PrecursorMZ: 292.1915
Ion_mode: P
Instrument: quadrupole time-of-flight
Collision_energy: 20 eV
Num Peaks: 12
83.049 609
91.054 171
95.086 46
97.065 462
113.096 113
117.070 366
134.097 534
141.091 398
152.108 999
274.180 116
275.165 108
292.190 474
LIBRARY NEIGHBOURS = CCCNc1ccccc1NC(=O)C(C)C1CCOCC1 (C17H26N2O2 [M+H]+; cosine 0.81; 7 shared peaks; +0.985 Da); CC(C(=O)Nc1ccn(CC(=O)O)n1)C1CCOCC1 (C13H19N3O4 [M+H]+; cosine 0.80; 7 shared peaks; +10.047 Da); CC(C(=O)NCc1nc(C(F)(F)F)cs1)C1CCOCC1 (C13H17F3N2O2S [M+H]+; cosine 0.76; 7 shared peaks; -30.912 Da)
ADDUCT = [M+H]+
CANDIDATE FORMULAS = C10H25N7OS (+0.3 ppm), C17H25NO3 (+2.7 ppm), C11H26N5O2P (+6.2 ppm), C10H22FN7O2 (+8.0 ppm), C12H23F2N5O (-9.8 ppm); 10 CHNOPSFCl formulas within 10 ppm
FORMULA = C17H25NO3
DIAGNOSTIC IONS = 91.054 = benzyl/tropylium
SMILES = c1ccc(CC(CO)NC(=O)C(C)C2CCOCC2)cc1
